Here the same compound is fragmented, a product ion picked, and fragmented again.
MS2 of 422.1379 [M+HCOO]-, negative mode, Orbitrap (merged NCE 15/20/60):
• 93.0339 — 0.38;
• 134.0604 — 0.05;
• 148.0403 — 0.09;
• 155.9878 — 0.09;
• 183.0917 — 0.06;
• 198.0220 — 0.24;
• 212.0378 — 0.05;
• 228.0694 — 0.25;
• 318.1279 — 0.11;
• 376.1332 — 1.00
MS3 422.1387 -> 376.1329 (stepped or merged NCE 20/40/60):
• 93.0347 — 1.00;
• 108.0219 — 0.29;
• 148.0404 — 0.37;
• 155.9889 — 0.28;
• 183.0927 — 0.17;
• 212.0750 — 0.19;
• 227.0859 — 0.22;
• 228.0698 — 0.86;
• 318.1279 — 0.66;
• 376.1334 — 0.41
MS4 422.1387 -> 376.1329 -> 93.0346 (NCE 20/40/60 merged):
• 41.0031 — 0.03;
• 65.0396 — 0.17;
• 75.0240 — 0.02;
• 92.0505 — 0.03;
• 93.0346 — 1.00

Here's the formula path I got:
C19H24N3O6S- -(CH2O2)-> C18H22N3O4S- -(C12H17N3O3S)-> C6H5O-
1. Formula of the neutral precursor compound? C18H23N3O4S
2. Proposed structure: CCC(C)NS(=O)(=O)c1ccc(OCC(=O)NCc2ccncc2)cc1
3. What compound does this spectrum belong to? 2-[4-(butan-2-ylsulfamoyl)phenoxy]-N-(pyridin-4-ylmethyl)acetamide
